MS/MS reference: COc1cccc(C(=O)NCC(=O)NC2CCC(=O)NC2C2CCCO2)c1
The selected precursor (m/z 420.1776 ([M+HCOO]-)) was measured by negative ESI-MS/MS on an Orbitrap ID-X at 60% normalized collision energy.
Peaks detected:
(41.9981,100);(44.9977,29);(99.0195,34);(146.0605,61);(148.0398,34);(164.0710,38);(190.0503,98);(207.0768,95).
